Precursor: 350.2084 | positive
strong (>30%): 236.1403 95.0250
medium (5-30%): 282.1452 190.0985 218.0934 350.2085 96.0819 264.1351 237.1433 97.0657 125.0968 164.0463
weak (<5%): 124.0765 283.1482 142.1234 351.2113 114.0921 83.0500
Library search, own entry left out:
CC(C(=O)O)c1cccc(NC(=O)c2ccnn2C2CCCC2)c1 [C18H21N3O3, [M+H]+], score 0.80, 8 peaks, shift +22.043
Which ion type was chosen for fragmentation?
[M+H]+
Monoisotopic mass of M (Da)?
349.2002
State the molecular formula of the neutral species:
C18H27N3O4
For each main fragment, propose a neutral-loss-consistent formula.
282.1452 C13H20N3O4+, 236.1403 C12H18N3O2+, 95.0250 C4H3N2O+
Structure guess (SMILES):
CCOC1CC(NC(=O)c2ccnn2C2CCCC2)(C(=O)O)C1(C)C
Substance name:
1-(1-cyclopentyl-1H-pyrazole-5-amido)-3-ethoxy-2,2-dimethylcyclobutane-1-carboxylic acid
MS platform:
Bruker timsTOF Pro 2
Which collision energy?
stepped 20/40/60 eV
Collision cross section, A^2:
189.1
